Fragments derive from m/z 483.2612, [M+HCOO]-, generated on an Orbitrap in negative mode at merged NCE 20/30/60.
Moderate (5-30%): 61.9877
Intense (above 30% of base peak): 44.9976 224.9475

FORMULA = C25H34N4O3
SMILES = CCCCN1CCN(C(=O)C2CC(=O)N(c3ccc4c(c3)CCN4C(=O)C3CC3)C2)CC1
NAME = 4-(4-BUTYLPIPERAZINE-1-CARBONYL)-1-(1-CYCLOPROPANECARBONYL-2,3-DIHYDRO-1H-INDOL-5-YL)PYRROLIDIN-2-ONE
